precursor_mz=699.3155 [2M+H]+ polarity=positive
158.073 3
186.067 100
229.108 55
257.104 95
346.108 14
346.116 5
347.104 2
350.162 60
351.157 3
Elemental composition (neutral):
C19H19N5O2
Give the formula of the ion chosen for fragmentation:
C38H39N10O4+
Note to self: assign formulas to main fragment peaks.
350.162 C19H20N5O2+; 257.104 C13H13N4O2+; 229.108 C12H13N4O+; 186.067 C10H8N3O+
What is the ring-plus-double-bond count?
13
What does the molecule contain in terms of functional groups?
amide; benzene ring
Proposed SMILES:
Cc1nc(-c2cccc(C(=O)NC(C)C(=O)Nc3ccccc3)c2)n[nH]1
MS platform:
Bruker timsTOF Pro 2
CE:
stepped 20/40/60 eV
Collision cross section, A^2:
258.3
